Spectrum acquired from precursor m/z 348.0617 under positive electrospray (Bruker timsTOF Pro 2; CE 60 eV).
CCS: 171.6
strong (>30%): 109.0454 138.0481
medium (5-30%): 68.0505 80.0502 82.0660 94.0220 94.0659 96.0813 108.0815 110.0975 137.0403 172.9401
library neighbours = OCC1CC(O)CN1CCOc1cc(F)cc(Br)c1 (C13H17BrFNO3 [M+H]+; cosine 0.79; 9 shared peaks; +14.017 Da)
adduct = [M+H]+
formula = C14H19BrFNO3
fragments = 138.0481 C8H7FO+; 137.0403 C8H6FO+; 109.0454 C7H6F+; 82.0660 C5H8N+; 68.0505 C4H6N+
diagnostic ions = 109.0454 = fluorobenzyl
groups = alcohol, methoxy, tertiary amine, benzene ring, pyrrolidine, aryl fluoride, aryl bromide
smiles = COC1CC(CO)N(CCOc2cc(F)cc(Br)c2)C1
